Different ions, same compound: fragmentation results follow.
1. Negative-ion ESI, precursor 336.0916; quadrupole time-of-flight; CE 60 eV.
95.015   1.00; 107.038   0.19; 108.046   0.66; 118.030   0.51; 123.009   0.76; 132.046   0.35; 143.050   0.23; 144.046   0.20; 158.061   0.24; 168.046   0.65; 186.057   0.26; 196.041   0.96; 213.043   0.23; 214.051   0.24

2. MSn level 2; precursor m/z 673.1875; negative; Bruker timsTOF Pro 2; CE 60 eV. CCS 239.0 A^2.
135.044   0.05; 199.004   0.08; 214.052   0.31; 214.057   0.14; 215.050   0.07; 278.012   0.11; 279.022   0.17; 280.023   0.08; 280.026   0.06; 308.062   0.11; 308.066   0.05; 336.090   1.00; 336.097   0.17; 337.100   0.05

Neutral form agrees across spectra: 337.0989 from 336.0916 as [M-H]-, 337.0974 from 673.1875 as [2M-H]-.
{"formula": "C16H19NO5S", "fragments": "from the [2M-H]- precursor, 336.090 C16H18NO5S-; 278.012 C12H8NO5S-; 135.044 C8H7O2-", "smiles": "CCOc1ccc(OCC)c(S(=O)(=O)Nc2cccc(O)c2)c1"}
